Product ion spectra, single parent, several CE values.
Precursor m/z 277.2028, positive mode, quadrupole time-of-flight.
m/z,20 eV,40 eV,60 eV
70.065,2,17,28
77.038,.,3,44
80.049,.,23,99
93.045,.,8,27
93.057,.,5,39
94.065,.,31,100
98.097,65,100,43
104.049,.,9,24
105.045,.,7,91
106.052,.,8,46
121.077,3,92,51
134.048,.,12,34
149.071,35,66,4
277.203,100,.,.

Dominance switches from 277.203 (C15H25N4O+) to 94.065 (C6H8N+) across the collision energy range.
How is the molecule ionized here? [M+H]+
Annotate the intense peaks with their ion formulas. 149.071 C8H9N2O+; 134.048 C7H6N2O+; 121.077 C7H9N2+; 106.052 C6H6N2+; 105.045 C6H5N2+; 104.049 C7H6N+; 98.097 C6H12N+; 94.065 C6H8N+
MolecularFormula: C15H24N4O
2D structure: C1(N(C)C(=O)C2CC2c2cnn(C)c2)CCN(C)CC1
What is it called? (1R,2R)-N-methyl-2-(1-methyl-1H-pyrazol-4-yl)-N-(1-methylpiperidin-4-yl)cyclopropane-1-carboxamide
